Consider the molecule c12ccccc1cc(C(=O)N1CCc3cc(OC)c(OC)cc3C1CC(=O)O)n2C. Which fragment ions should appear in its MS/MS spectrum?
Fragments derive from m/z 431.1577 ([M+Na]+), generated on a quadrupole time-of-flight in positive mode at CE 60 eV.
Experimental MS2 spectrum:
m/z	norm. int. %
192.103	18
176.072	21
158.061	100
148.075	16
146.060	5
130.067	35
126.055	3
89.039	16
CCS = 215.4
